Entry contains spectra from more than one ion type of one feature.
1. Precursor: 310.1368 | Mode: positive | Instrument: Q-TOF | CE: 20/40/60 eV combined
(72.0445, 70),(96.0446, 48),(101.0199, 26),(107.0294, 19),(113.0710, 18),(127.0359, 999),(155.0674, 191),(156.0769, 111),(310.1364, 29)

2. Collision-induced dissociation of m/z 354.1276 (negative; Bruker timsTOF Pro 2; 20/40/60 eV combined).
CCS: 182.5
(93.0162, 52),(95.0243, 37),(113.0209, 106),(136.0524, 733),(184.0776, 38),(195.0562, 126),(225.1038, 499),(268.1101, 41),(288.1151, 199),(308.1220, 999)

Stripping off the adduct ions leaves 309.1295 from 310.1368 as [M+H]+, 309.1294 from 354.1276 as [M+HCOO]-.
Composition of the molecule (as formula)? C15H17F2N3O2
Interpreted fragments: from the [M+H]+ precursor, 156.0769 C6H10N3O2+; 155.0674 C9H9F2+; 127.0359 C7H5F2+; 96.0446 C5H6NO+
What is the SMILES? CCC(NC(=O)NCc1cc(C)no1)c1ccc(F)cc1F
Any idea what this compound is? 1-[1-(2,4-difluorophenyl)propyl]-3-[(3-methyl-1,2-oxazol-5-yl)methyl]urea
